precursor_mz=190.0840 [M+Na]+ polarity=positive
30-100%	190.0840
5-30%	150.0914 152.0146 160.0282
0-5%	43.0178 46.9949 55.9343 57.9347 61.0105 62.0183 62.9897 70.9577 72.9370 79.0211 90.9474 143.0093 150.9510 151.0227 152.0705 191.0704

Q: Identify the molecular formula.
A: C9H13NO2
Q: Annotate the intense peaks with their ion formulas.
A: 152.0705 C8H10NO2+; 150.0914 C9H12NO+
Q: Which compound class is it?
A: Hydropyridines
Q: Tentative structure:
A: CC(=O)C1=C(C)NC(C)CC1=O
Q: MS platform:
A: Orbitrap ID-X, MSn scans merged into one pseudo-MS2
Q: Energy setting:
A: merged NCE 20/30/40/60
